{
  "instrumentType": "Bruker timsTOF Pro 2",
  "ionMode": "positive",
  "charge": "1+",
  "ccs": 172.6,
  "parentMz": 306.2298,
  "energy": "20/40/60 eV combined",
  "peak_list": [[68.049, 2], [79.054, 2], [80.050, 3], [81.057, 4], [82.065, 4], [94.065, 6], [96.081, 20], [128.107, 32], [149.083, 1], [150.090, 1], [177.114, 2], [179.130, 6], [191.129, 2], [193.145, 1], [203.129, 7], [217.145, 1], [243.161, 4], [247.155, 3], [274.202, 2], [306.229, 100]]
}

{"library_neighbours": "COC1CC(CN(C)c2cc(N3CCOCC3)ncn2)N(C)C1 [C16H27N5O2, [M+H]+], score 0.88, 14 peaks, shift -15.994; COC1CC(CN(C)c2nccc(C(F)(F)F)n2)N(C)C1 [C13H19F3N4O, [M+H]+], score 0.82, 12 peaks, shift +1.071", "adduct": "[M+H]+", "candidate_formulas": "C13H28FN5O2 (-0.6 ppm), C16H27N5O (+3.2 ppm), C16H35NS2 (+4.7 ppm), C13H31N5OS (-7.9 ppm); 7 CHNOPSFCl formulas within 10 ppm", "formula": "C16H27N5O", "fragments": "203.129 C11H15N4+; 179.130 C9H15N4+; 128.107 C7H14NO+; 96.081 C6H10N+; 94.065 C6H8N+", "smiles": "COC1CC(CN(C)c2cc(N3CCCC3)ncn2)N(C)C1"}
